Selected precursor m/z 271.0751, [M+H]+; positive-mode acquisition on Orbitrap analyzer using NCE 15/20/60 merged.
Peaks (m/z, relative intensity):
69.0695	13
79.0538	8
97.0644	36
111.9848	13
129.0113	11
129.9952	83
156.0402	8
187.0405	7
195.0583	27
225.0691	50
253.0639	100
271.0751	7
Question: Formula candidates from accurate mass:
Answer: C11H14N2O4S (+1.5 ppm), C13H16Cl2N2 (-4.6 ppm), C12H7FN6O (+4.8 ppm); 20 CHNOPSFCl formulas within 5 ppm
Question: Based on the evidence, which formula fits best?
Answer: C11H14N2O4S
Question: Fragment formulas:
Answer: 253.0639 C11H13N2O3S+, 225.0691 C10H13N2O2S+, 195.0583 C9H11N2OS+, 129.0113 C4H5N2OS+, 111.9848 C4H2NOS+, 97.0644 C6H9O+, 79.0538 C6H7+, 69.0695 C5H9+
Question: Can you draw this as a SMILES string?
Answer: O=C(NCC1(C(=O)O)CCOCC1)c1cscn1
